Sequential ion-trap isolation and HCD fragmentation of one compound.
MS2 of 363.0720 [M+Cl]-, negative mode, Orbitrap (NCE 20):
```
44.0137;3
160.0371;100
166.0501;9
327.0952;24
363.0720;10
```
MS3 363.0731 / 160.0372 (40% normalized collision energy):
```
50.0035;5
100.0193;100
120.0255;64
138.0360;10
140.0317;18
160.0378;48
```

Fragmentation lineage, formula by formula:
C15H15ClF3N2O3-, minus C8H10ClNO3 gives C7H5F3N-
Proposed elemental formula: C15H15F3N2O3. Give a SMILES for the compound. O=C(NCCC(O)c1ccco1)Nc1ccc(C(F)(F)F)cc1.
